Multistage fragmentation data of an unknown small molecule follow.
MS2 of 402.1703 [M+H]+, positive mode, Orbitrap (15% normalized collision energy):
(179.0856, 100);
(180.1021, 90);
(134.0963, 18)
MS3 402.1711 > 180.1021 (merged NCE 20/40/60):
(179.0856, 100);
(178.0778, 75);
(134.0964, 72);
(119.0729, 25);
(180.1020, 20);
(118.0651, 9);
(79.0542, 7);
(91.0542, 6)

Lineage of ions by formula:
C25H24NO4+ -(C15H10O2)-> C10H14NO2+
Q: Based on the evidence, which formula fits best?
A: C25H23NO4
Q: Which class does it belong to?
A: Organic acids and derivatives > Carboxylic acids and derivatives > Amino acids, peptides, and analogues
Q: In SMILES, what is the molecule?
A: CN(C(=O)OCC1c2ccccc2-c2ccccc21)C(Cc1ccccc1)C(=O)O
